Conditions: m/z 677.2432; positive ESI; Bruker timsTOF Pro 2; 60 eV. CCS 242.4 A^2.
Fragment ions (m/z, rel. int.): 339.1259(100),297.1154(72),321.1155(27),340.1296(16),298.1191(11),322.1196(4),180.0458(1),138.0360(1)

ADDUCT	[2M+H]+
FORMULA	C18H15FN4O2
SMILES	CC(=O)Nc1ccc(F)c(C(=O)Nc2cccc(-c3ncc[nH]3)c2)c1
NAME	5-acetamido-2-fluoro-N-[3-(1H-imidazol-2-yl)phenyl]benzamide
